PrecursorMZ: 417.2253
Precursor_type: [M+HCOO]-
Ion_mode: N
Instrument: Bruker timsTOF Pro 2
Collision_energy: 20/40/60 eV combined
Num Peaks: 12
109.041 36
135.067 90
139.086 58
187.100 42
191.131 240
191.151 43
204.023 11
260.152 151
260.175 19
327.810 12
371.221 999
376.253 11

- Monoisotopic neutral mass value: 372.2274
- Which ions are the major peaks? 371.221 C19H27N6O2-; 260.152 C13H18N5O-; 139.086 C7H11N2O-
- Characteristic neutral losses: CH2O2 (formic acid from the adduct) to 371.221
- Give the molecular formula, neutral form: C19H28N6O2
- Assigned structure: CC(C)Cn1nnc2c1CC(c1nc(CC(=O)NC3CCCC3)no1)CC2
